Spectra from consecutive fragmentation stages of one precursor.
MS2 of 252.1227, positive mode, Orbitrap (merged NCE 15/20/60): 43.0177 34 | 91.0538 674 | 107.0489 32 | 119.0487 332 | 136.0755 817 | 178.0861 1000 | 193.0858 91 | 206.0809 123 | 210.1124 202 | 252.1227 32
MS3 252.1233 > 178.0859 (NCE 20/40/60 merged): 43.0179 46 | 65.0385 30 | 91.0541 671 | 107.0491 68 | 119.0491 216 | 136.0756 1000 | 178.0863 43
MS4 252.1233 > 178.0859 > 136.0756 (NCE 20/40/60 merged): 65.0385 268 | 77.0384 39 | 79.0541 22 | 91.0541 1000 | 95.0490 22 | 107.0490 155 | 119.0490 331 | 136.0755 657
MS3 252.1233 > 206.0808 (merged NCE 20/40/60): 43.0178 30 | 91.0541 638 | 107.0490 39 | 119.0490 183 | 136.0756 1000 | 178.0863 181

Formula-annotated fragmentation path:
C13H18NO4+ -(C3H6O2)-> C10H12NO2+ -(C2H2O)-> C8H10NO+
C13H18NO4+ -(C2H6O)-> C11H12NO3+
ADDUCT	[M+H]+
FORMULA	C13H17NO4
CLASS	Carboxylic acids and derivatives / Amino acids, peptides, and analogues
SMILES	CCOC(=O)C(Cc1ccc(O)cc1)NC(C)=O
